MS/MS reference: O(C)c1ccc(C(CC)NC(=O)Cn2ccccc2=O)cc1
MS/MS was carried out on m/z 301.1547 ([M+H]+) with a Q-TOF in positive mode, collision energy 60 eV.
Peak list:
Tall at m/z 91.0545 121.0648.
Medium at m/z 77.0396 78.0461 80.0494 108.0585 119.0510.
Short at m/z 106.0406 107.0609 134.0730 136.0420.
Ion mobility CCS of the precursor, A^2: 258.0
